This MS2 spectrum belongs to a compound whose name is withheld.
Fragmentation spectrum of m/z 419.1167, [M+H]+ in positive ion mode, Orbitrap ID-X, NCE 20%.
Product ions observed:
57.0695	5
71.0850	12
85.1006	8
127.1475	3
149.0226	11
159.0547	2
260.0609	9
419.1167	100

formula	C22H18N4O3S
smiles	O=C(CSc1ccncc1)Nc1ccc(OCc2nnc(-c3ccccc3)o2)cc1
name	N-{4-[(5-PHENYL-1,3,4-OXADIAZOL-2-YL)METHOXY]PHENYL}-2-(PYRIDIN-4-YLSULFANYL)ACETAMIDE
